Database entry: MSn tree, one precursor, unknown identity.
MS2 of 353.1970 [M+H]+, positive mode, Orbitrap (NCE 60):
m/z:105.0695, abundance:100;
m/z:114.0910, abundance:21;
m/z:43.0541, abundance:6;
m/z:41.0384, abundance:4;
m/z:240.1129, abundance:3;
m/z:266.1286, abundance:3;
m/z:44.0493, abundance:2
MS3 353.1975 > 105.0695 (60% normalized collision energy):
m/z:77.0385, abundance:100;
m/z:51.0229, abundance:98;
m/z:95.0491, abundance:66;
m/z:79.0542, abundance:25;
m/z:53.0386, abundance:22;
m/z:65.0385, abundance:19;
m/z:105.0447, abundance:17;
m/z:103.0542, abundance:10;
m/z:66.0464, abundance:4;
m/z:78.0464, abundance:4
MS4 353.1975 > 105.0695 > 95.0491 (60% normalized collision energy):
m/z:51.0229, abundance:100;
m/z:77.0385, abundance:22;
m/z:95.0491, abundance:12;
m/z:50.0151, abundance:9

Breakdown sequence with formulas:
C20H25N4O2+ -(C12H16N4O2)-> C8H9+
{"formula": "C20H24N4O2", "smiles": "Cc1cccc(Cn2c(=O)n(CCNC(=O)C(C)C)c3ncccc32)c1", "name": "2-METHYL-N-(2-{1-[(3-METHYLPHENYL)METHYL]-2-OXO-1H,2H,3H-IMIDAZO[4,5-B]PYRIDIN-3-YL}ETHYL)PROPANAMIDE"}
